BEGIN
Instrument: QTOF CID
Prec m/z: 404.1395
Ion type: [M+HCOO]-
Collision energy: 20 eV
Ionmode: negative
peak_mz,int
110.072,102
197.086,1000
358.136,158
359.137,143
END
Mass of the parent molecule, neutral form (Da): 359.1416
Formula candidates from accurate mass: C17H21N5O2S (-0.8 ppm), C17H26FNO2S2 (+6.7 ppm), C12H19ClFN9O (+7.8 ppm); 68 CHNOPSFCl formulas within 10 ppm
Which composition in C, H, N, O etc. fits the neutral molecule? C17H21N5O2S
Main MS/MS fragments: 358.136 C17H20N5O2S-, 197.086 C8H13N4S-, 110.072 C5H8N3-
Substructures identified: urea, benzene ring, piperazine
Which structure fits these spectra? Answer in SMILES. CCc1nsc(N2CCN(C(=O)NC3COc4ccccc43)CC2)n1
